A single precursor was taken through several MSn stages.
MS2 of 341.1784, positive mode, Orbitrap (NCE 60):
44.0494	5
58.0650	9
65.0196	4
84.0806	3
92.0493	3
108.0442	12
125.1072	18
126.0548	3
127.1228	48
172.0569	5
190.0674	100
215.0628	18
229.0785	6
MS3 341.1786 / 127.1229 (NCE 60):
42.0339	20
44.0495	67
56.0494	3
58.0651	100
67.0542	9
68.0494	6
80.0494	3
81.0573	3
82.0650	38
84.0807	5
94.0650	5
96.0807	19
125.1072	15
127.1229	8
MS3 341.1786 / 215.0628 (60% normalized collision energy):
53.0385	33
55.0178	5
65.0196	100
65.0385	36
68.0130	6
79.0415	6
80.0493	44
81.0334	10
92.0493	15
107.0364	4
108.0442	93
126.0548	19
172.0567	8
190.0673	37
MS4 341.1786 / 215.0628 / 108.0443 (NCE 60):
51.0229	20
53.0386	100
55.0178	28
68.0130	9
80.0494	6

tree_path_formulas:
C16H23F2N4O2+, minus C9H8F2N2O2 gives C7H15N2+
C16H23F2N4O2+, minus C7H14N2 gives C9H9F2N2O2+, minus C3H3F2NO gives C6H6NO+
adduct	[M+H]+
formula	C16H22F2N4O2
smiles	CN1CC2CN(C(=O)NCc3cc(OCC(F)F)ccn3)CC2C1
